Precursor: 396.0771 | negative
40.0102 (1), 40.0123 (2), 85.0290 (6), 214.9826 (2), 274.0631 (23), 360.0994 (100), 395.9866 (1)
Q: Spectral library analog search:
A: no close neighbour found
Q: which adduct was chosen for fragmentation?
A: [M+Cl]-
Q: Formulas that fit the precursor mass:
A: C13H12F5N7 (+0.7 ppm), C11H24ClN3O6S (+0.7 ppm), C19H20ClNO4 (-1.1 ppm), C12H19F4N3O3S (-1.7 ppm), C14H23ClF3NO2S (-3.6 ppm); 49 CHNOPSFCl formulas within 5 ppm
Q: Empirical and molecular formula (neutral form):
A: C19H20ClNO4
Q: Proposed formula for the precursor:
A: C19H20Cl2NO4-
Q: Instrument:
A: Orbitrap ID-X
Q: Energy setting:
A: NCE 15%
